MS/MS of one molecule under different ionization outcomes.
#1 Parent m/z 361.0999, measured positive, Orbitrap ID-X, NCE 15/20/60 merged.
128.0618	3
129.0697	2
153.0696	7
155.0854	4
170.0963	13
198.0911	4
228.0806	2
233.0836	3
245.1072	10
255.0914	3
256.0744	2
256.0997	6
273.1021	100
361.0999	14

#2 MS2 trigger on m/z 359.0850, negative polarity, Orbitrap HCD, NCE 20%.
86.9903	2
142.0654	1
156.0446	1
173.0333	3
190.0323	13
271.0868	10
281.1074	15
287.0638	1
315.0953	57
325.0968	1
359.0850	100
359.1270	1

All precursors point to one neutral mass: 360.0926 from 361.0999 as [M+H]+, 360.0923 from 359.0850 as [M-H]-.
1. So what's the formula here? C21H16N2O2S
2. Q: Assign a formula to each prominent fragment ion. from the [M+H]+ precursor, 273.1021 C18H13N2O+; 256.0997 C18H12N2+; 245.1072 C17H13N2+; 198.0911 C13H12NO+; 170.0963 C12H12N+
3. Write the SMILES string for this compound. C1(=O)C(C)SC2(C(=O)Nc3ccccc32)N1c1ccc2ccccc2c1
4. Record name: 5'-methyl-3'-(2-naphthyl)-1,3-dihydrospiro(2H-indole-3,2'-[1,3]-thiazolidine)-2,4'-dione
